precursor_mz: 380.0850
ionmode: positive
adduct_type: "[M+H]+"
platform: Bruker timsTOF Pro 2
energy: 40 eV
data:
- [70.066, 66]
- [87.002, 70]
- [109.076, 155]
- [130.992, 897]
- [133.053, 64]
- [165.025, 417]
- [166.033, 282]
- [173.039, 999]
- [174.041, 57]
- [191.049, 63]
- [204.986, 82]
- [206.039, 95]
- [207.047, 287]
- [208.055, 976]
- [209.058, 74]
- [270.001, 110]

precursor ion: C15H18N5O3S2+
fragments: 270.001 C9H8N3O3S2+, 208.055 C9H10N3OS+, 206.039 C9H8N3OS+, 130.992 C3H3N2O2S+, 109.076 C6H9N2+, 87.002 C2H3N2S+
formula: C15H17N5O3S2
smiles: COc1cccc(-c2nsc(NS(=O)(=O)c3cn(C(C)C)cn3)n2)c1
